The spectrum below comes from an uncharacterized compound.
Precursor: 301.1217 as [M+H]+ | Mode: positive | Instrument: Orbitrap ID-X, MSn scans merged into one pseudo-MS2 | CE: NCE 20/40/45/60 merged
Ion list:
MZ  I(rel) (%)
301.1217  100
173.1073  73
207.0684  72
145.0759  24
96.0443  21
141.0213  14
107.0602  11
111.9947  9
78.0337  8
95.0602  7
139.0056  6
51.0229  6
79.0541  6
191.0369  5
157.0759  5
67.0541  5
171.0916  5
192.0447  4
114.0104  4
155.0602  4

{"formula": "C16H17ClN4", "smiles": "Clc1cnccc1N1CCC2CN(c3ccccn3)CC21"}
